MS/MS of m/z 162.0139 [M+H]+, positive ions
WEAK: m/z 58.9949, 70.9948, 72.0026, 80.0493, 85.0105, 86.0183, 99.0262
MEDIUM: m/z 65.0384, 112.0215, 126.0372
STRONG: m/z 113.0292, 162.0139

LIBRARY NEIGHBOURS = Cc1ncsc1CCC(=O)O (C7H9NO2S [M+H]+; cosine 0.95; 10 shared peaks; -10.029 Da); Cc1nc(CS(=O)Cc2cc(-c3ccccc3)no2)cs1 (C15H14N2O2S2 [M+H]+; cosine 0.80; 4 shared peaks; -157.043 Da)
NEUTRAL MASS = 161.0066
CANDIDATE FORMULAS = C6H8ClNS (+0.2 ppm), C4H4FN3OS (+4.4 ppm)
FORMULA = C6H8ClNS
PRECURSOR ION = C6H9ClNS+
FRAGMENTS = 126.0372 C6H8NS+; 113.0292 C5H7NS+; 112.0215 C5H6NS+
GROUPS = thiazole
SMILES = s1cnc(C)c1CCCl
NAME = Clomethiazole
INSTRUMENT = Orbitrap ID-X
COLLISION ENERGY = stepped or merged NCE 20/60
